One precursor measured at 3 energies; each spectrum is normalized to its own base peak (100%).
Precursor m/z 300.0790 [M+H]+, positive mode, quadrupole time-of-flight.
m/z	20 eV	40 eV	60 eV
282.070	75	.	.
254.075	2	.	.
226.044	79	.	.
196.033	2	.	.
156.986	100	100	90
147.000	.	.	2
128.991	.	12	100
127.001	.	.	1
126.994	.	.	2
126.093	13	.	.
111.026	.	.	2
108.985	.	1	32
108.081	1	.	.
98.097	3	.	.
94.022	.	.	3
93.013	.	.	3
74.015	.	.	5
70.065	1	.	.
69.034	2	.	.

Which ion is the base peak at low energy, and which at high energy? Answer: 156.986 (C7H3ClFO+) and 128.991 (C6H3ClF+), respectively.
Question: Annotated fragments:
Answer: 282.070 C14H14ClFNO2+; 226.044 C11H10ClFNO+; 156.986 C7H3ClFO+; 128.991 C6H3ClF+; 126.093 C7H12NO+
Question: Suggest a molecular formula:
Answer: C14H15ClFNO3
Question: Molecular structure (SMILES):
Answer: CC(CN(C(=O)c1cc(Cl)ccc1F)C1CC1)C(=O)O
